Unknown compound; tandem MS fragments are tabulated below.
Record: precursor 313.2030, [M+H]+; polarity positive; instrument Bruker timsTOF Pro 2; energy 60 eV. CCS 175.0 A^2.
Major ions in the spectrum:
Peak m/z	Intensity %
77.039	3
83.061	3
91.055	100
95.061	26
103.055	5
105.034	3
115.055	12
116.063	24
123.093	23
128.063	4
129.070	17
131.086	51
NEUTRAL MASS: 312.1950
DIAGNOSTIC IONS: 91.055 = benzyl/tropylium; 77.039 = phenyl
FORMULA: C18H24N4O
SMILES: Cc1cc(CC(C)NC(=O)N2CCCC2c2ccccc2)n[nH]1
